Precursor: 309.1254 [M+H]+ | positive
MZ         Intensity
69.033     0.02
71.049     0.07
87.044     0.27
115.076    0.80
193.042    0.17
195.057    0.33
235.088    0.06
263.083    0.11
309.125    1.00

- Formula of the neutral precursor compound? C15H17FN2O4
- Which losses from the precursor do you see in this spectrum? C2H6O (ethanol) to 263.083
- Assigned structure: CCOC1(c2nnc(-c3cccc(OC)c3F)o2)CCOC1
- Instrument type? Bruker timsTOF Pro 2
- Collision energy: 20 eV
- Collision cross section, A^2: 169.7
